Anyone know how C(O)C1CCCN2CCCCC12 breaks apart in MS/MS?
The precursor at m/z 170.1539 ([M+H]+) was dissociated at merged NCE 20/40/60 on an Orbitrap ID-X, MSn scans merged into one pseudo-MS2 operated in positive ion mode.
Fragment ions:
44.0493 0.02 (C2H6N+),
55.0541 0.03 (C4H7+),
67.0540 0.03 (C5H7+),
70.0649 0.02 (C4H8N+),
81.0695 0.02 (C6H9+),
82.0649 0.03 (C5H8N+),
84.0804 0.04 (C5H10N+),
94.0650 0.03 (C6H8N+),
96.0806 0.08 (C6H10N+),
98.0962 0.08 (C6H12N+),
110.0961 0.02 (C7H12N+),
122.0962 0.03 (C8H12N+),
124.1118 0.19 (C8H14N+),
136.1119 0.12 (C9H14N+),
137.1197 0.07 (C9H15N+),
152.1432 0.35 (C10H18N+),
170.1539 1.00 (C10H20NO+)
